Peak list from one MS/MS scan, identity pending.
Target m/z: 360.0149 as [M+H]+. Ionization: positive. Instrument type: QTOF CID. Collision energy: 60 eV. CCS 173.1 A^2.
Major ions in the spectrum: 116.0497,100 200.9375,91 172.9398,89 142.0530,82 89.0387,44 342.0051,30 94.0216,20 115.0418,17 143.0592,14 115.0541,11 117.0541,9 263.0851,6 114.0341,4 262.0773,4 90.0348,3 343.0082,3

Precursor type [M+H]+; M(neutral) = 360.0149 - 1.0073 = 359.0076 Da.
The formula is C16H11BrFN3O (+1.9 ppm, RDBE 12).
Identify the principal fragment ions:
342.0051 C16H10BrFN3+, loss of water (H2O)
263.0851 C16H10FN3+, loss of BrH2O
262.0773 C16H9FN3+, loss of BrH3O
172.9398 C6H3BrF+, loss of C10H9N3O
142.0530 C9H6N2+, loss of C7H6BrFNO
94.0216 C6H3F+, loss of C10H9BrN3O
Which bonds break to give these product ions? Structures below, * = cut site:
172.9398 *c1cc(Br)ccc1F
142.0530 *c1ccn(-c2ccccc2)n1
94.0216 *c1ccc(F)c(*)c1
Which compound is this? 5-bromo-2-fluoro-N-(1-phenyl-1H-pyrazol-3-yl)benzamide, C16H11BrFN3O, SMILES O=C(Nc1ccn(-c2ccccc2)n1)c1cc(Br)ccc1F.
